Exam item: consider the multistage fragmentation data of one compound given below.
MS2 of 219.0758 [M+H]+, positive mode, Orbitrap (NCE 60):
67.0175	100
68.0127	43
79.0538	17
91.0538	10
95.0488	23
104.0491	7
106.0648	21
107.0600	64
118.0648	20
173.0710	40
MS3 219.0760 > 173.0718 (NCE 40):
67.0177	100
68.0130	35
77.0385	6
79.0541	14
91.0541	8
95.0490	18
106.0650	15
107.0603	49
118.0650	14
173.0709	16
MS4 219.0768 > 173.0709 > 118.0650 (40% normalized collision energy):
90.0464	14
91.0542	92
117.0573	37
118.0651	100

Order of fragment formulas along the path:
C11H11N2O3+ -(CH2O2)-> C10H9N2O+ -(C2HNO)-> C8H8N+
{"formula": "C11H10N2O3", "smiles": "O=C(O)CC1=NN(c2ccccc2)C(=O)C1"}
